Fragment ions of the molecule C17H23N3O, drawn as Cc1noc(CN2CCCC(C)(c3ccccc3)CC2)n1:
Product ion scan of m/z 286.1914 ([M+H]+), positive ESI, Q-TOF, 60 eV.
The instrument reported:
Intense, above 30% of base peak: 117.070 [C9H9+], 105.070 [C8H9+], 91.055 [C7H7+]
Moderate, 5-30%: 145.102 [C11H13+], 131.086 [C10H11+], 130.078 [C10H10+], 129.070 [C10H9+], 128.063 [C10H8+], 115.055 [C9H7+], 103.055 [C8H7+], 79.055 [C6H7+], 77.039 [C6H5+]
Faint, below 5%: 202.159 [C14H20N+], 143.086 [C11H11+], 97.089 [C6H11N+], 96.081 [C6H10N+]
